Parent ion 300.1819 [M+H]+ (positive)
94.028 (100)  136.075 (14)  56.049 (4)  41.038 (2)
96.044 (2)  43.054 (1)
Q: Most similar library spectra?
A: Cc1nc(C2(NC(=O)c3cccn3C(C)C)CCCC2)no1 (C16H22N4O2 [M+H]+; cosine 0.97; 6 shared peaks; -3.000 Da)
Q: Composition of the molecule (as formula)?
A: C16H21N5O
Q: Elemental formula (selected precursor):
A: C16H22N5O+
Q: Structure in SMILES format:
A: CC(C)n1cccc1C(=O)N1CCN(c2ncccn2)CC1
Q: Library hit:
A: 2-{4-[1-(propan-2-yl)-1H-pyrrole-2-carbonyl]piperazin-1-yl}pyrimidine
Q: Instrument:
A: Orbitrap ID-X
Q: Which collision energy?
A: NCE 60%
